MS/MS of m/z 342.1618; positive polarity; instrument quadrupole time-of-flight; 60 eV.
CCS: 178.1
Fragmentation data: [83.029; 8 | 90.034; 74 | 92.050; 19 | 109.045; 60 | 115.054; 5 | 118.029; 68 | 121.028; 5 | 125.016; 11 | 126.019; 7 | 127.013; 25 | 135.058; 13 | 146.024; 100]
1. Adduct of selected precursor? [M+H]+
2. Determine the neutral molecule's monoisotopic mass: 341.1540
3. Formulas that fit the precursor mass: C19H20FN3O2 (+1.7 ppm), C18H25ClFNO2 (-3.7 ppm), C14H23N5O3S (+6.9 ppm), C12H25F2N5S2 (+7.6 ppm), C14H18F3N7 (-9.0 ppm); 44 CHNOPSFCl formulas within 10 ppm
4. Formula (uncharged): C19H20FN3O2
5. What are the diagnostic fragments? 109.045 = fluorobenzyl
6. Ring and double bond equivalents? 11
7. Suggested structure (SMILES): NC(=O)Nc1cccc(C(=O)N2CCCC2Cc2ccc(F)cc2)c1
